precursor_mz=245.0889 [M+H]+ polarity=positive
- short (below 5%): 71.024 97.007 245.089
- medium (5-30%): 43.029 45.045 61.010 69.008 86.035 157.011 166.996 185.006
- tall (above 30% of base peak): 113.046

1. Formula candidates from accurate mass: C9H16N4S2 (-0.1 ppm), C14H10F2N2 (+1.7 ppm), C8H12N4O5 (+3.5 ppm); 11 CHNOPSFCl formulas within 5 ppm
2. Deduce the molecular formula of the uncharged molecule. C8H12N4O5
3. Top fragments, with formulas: 113.046 C3H5N4O+
4. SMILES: Nc1ncn(C2OC(CO)C(O)C2O)c(=O)n1
5. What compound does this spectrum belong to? 5-azacytidine
6. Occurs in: Streptomyces sparsogenes
7. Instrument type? Orbitrap ID-X
8. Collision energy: NCE 15/20/60 merged
